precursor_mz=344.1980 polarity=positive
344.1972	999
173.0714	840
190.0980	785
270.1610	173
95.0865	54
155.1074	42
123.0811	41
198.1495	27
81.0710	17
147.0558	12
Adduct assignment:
[M+H]+
Give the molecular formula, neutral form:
C19H25N3O3
Assigned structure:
COC(=O)CC1(NCCn2cnc3ccccc3c2=O)CCCCC1
MS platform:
Bruker timsTOF Pro 2
Energy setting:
20 eV
Collision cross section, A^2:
182.5
